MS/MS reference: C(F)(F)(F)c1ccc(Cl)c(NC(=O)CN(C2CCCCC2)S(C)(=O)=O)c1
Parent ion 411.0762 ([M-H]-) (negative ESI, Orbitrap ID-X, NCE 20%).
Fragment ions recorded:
- Dominant: 333.0988 [C15H17ClF3N2O-]	411.0764 [C16H19ClF3N2O3S-]	216.0701 [C9H14NO3S-]
- Intermediate: 78.9860 [CH3O2S-]	193.9992 [C7H4ClF3N-]
- Minor: 331.0834 [C15H15ClF3N2O-]	152.1083
